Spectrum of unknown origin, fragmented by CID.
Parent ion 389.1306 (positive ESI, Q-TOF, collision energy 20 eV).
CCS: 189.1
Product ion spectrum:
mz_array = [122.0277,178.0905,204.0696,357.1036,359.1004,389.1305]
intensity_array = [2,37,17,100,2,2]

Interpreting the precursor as [M+H]+ gives M = 389.1306 - 1.0073, i.e. 388.1233 Da.
My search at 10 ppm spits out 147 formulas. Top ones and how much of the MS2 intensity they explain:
C20H18F2N2O4 -0.4 ppm, 100%
C10H16F4N8O4 +0.7 ppm, 100%
C15H24N4O4S2 -1.5 ppm, 100%
C17H25ClN2O4S +2.5 ppm, 100%
C23H17FN2O3 +2.6 ppm, 100%
Coverage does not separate C17H25ClN2O4S from C20H18F2N2O4; the formula is C17H25ClN2O4S (+2.5 ppm, RDBE 6).
My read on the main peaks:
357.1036 C16H22ClN2O3S+, loss of methanol (CH4O)
204.0696 C8H14NO3S+, loss of C9H12ClNO
178.0905 C7H16NO2S+, loss of C10H10ClNO2
Pieces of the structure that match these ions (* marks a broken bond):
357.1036 *C(CNC(=O)N1CCC(C)(C)S(=O)(=O)CC1)c1ccc(Cl)cc1
204.0696 *C(=O)N1CCC(C)(C)S(=O)(=O)CC1
178.0905 *N1CCC(C)(C)S(=O)(=O)CC1
Answer: N-[2-(4-chlorophenyl)-2-methoxyethyl]-7,7-dimethyl-1,1-dioxo-1lambda6,4-thiazepane-4-carboxamide; C17H25ClN2O4S; COC(CNC(=O)N1CCC(C)(C)S(=O)(=O)CC1)c1ccc(Cl)cc1
